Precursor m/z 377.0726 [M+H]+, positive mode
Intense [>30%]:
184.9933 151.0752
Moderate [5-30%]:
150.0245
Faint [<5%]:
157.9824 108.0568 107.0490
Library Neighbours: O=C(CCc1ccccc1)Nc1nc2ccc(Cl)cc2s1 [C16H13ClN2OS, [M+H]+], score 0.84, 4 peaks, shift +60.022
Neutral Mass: 376.0648
Candidate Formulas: C11H17FO13 (0.0 ppm), C18H17ClN2O3S (+1.3 ppm), C17H19Cl2FO4 (+2.3 ppm), C11H19F2N2O6PS (-4.3 ppm), C13H17ClF4N2O2S (+4.7 ppm); 90 CHNOPSFCl formulas within 5 ppm
Formula: C18H17ClN2O3S
Fragments: 184.9933 C7H6ClN2S+, 151.0752 C9H11O2+, 150.0245 C7H6N2S+
Rdbe: 11
Class: Benzenoids > Benzene and substituted derivatives > Methoxybenzenes
Smiles: COc1ccc(CCC(=O)Nc2nc3ccc(Cl)cc3s2)cc1OC
Instrument: Orbitrap ID-X
Collision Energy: 60% (normalized)
